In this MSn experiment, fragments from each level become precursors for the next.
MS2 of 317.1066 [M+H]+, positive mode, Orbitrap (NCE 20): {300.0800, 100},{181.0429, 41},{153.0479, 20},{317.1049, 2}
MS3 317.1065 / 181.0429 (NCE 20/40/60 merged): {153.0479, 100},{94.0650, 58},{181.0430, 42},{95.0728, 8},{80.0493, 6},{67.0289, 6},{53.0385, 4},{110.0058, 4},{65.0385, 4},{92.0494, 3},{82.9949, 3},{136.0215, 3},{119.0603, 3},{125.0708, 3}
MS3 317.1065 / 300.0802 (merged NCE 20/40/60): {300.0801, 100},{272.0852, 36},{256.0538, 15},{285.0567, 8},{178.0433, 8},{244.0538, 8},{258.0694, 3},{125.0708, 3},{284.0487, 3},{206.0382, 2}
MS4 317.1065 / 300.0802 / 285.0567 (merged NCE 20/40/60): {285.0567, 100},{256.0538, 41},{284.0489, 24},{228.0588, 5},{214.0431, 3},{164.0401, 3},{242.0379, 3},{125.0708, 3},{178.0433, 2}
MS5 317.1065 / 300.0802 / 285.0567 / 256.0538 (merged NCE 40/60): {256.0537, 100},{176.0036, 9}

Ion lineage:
C15H17N4O2S+, minus C7H8N2O gives C8H9N2OS+
C15H17N4O2S+, minus H3N gives C15H14N3O2S+, minus CH3 gives C14H11N3O2S+, minus CHO gives C13H10N3OS+
Formula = C15H16N4O2S
Smiles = Cc1cc(C)nc(SCC(=O)Nc2oc(C)c(C)c2C#N)n1
